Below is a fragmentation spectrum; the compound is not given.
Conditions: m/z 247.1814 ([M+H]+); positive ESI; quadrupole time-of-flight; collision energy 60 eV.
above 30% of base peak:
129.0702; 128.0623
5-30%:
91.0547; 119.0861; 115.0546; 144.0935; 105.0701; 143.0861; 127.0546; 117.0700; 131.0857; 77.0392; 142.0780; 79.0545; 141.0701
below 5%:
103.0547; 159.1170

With [M+H]+ as the ion type, we get M = 247.1814 - 1.0073 = 246.1741.
Mass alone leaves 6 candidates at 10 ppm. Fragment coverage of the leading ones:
C12H23FN2O2 -0.9 ppm, 0%
C13H27O2P -3.0 ppm, 0%
C15H22N2O +3.7 ppm, 95%
C14H27ClO -3.7 ppm, 0%
C8H19FN8 +10.0 ppm, 83%
Most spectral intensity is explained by C15H22N2O; it sits at +3.7 ppm with RDBE 6.
Main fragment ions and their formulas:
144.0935 C11H12+, loss of C4H11N2O
129.0702 C10H9+, loss of C5H14N2O
128.0623 C10H8+, loss of C5H15N2O
119.0861 C9H11+, loss of C6H12N2O
115.0546 C9H7+, loss of C6H16N2O
105.0701 C8H9+, loss of C7H14N2O
91.0547 C7H7+, loss of C8H16N2O; benzyl/tropylium
Fragment-to-structure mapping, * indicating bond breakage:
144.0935 *CCC(*)c1cccc(C)c1C
129.0702 *CC(*)c1cccc(C)c1C
119.0861 *C(*)c1cccc(C)c1C
115.0546 *C(*)c1cccc(C)c1C
Our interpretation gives 3-amino-1-[2-(2,3-dimethylphenyl)pyrrolidin-1-yl]propan-1-one (C15H22N2O): N1(C(=O)CCN)CCCC1c1cccc(C)c1C
